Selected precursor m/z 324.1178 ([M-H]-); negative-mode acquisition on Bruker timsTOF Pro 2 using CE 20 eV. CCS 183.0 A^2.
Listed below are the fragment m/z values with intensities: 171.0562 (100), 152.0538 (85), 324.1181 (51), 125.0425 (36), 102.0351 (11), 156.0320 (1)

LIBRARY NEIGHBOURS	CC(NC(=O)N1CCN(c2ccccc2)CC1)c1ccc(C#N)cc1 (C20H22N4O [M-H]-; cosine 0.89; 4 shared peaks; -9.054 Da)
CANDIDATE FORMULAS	C18H19N3OS (+0.6 ppm), C15H17F2N3O3 (+3.9 ppm), C14H19N3O6 (-7.1 ppm), C14H25ClFNO2S (-8.5 ppm); 46 CHNOPSFCl formulas within 10 ppm
FORMULA	C18H19N3OS
RDBE	11
GROUPS	amide, nitrile, benzene ring, thiazole
NAME	N-[1-(4-cyanophenyl)ethyl]-4-cyclopentyl-1,3-thiazole-5-carboxamide
SMILES	CC(NC(=O)c1scnc1C1CCCC1)c1ccc(C#N)cc1
